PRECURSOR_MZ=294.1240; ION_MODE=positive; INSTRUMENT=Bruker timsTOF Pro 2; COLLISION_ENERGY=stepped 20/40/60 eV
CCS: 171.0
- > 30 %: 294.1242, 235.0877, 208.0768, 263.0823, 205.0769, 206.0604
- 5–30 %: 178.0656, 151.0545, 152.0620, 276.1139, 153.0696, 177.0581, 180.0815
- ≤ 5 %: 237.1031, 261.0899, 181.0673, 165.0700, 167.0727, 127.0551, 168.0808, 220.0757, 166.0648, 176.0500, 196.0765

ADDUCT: [M+H]+
CANDIDATE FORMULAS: C11H20ClF4NO (-0.8 ppm), C17H15N3O2 (+1.0 ppm), C11H20ClN3O4 (+8.5 ppm); 27 CHNOPSFCl formulas within 10 ppm
FORMULA: C17H15N3O2
NEUTRAL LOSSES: H2O (water) to 276.1139, CH5N (methylamine) to 263.0823
RDBE: 12
SMILES: CNC(=O)Cc1nc2ccc(-c3ccccc3)cc2c(=O)[nH]1
